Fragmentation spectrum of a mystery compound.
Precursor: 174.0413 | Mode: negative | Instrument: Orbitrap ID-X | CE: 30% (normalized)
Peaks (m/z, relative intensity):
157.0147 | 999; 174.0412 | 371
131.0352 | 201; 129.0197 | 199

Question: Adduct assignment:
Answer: [M-H]-
Question: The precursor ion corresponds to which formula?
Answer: C7H4N5O-
Question: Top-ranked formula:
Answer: C7H5N5O
Question: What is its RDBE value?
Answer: 8
Question: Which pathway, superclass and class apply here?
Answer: Alkaloids / Pseudoalkaloids
Question: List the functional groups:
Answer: aniline nitrogen; nitrile; pyrimidine
Question: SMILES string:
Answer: O=c1nc(N)[nH]c2[nH]cc(C#N)c12
Question: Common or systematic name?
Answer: 2-AMINO-4-OXO-4,7-DIHYDRO-3H-PYRROLO[2,3-D]PYRIMIDINE-5-CARBONITRILE
